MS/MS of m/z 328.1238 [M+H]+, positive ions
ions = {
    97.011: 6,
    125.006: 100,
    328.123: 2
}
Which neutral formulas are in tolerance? C14H24Cl2FNO2 (-0.9 ppm), C16H17N5OS (+3.5 ppm), C18H15F2N3O (-5.5 ppm); 50 CHNOPSFCl formulas within 10 ppm
Which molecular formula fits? C16H17N5OS
Annotate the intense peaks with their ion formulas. 125.006 C6H5OS+, 97.011 C5H5S+
Substructures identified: amide, benzene ring, thiophene
Structure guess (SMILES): Cc1ccsc1C(=O)Nc1ccccc1-c1nnnn1C(C)C
Instrument: Bruker timsTOF Pro 2
Collision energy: 20/40/60 eV combined
Collision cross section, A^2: 174.7
